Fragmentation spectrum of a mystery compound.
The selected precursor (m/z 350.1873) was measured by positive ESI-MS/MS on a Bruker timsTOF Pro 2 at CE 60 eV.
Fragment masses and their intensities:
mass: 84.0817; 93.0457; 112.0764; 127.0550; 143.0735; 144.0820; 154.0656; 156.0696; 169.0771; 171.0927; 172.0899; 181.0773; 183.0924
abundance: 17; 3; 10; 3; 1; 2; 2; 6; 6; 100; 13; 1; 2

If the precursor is [M+H]+, then M = 350.1873 - 1.0073 = 349.1800 Da.
Only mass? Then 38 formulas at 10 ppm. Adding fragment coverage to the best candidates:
C18H24FN3O3 -0.4 ppm, 99%
C21H23N3O2 +2.9 ppm, 100%
C16H24ClN7 +5.3 ppm, 93%
C18H27N3O2S -6.8 ppm, 99%
C14H20FN9O +7.3 ppm, 100%
Fragment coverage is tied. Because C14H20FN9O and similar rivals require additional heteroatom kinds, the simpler C21H23N3O2 is chosen (+2.9 ppm; RDBE 12).
Product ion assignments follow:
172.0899 C10H10N3+, loss of C11H14O2
171.0927 C11H11N2+, loss of C10H13NO2
169.0771 C11H9N2+, loss of C10H15NO2
156.0696 C10H8N2+, loss of C11H16NO2
112.0764 C6H10NO+, loss of C15H14N2O
84.0817 C5H10N+, loss of C16H14N2O2; tetrahydropyridinium (piperidine type)
We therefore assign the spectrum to O=C(Nc1ccncc1-c1ccccc1)C1CCCN(C(=O)C2CC2)C1, a compound of formula C21H23N3O2.
